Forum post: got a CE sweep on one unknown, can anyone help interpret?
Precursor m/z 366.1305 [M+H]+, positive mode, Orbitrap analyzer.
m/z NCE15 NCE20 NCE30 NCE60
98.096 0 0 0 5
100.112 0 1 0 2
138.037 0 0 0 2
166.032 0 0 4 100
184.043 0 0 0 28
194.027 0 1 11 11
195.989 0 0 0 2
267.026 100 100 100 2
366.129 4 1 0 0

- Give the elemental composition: C17H23N3O2S2
- 2D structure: Cc1sc2nc(SCC(=O)N3CCCCCC3)n(C)c(=O)c2c1C
